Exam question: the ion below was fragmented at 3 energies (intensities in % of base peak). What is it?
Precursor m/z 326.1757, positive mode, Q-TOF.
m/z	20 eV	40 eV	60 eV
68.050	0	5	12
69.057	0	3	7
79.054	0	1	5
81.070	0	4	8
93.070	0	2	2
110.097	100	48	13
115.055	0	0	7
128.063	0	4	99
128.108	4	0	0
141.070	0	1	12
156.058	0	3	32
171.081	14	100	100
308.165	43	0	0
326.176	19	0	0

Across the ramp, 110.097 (C7H12N+) is the base peak at the low end and 171.081 (C12H11O+) at the high end.
ADDUCT: [M+H]+
FORMULA: C20H23NO3
SMILES: COc1ccc2cccc(CC(=O)N3CCC(O)(C4CC4)C3)c2c1
